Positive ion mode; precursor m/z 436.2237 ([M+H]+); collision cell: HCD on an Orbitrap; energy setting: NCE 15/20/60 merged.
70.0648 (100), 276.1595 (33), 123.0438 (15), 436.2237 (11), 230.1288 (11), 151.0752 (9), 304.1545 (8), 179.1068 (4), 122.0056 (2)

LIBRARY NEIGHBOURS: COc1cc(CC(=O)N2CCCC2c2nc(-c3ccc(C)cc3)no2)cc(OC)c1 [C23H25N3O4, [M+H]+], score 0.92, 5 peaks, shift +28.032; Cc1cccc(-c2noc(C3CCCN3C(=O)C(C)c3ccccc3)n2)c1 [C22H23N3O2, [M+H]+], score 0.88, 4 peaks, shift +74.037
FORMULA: C25H29N3O4
PRECURSOR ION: C25H30N3O4+
FRAGMENTS: 276.1595 C16H22NO3+; 230.1288 C13H16N3O+; 179.1068 C11H15O2+; 151.0752 C9H11O2+; 70.0648 C4H8N+
NAME: 2-(3,4-DIETHOXYPHENYL)-1-{2-[3-(2-METHYLPHENYL)-1,2,4-OXADIAZOL-5-YL]PYRROLIDIN-1-YL}ETHAN-1-ONE
SMILES: CCOc1ccc(CC(=O)N2CCCC2c2nc(-c3ccccc3C)no2)cc1OCC
